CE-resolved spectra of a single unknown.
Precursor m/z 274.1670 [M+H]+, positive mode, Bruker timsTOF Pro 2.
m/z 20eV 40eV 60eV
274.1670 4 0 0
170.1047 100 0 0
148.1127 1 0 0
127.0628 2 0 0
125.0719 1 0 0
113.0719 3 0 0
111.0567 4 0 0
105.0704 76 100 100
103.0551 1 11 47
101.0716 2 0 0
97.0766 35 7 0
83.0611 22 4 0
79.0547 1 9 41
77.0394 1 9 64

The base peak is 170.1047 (C6H12N5O+) when the collision energy is low and 105.0704 (C8H9+) when it is high.
{"fragments": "170.1047 C6H12N5O+, 105.0704 C8H9+, 103.0551 C8H7+, 79.0547 C6H7+, 77.0394 C6H5+", "formula": "C14H19N5O", "smiles": "CC(c1ccccc1)N(C)Cc1cn(CC(N)=O)nn1"}
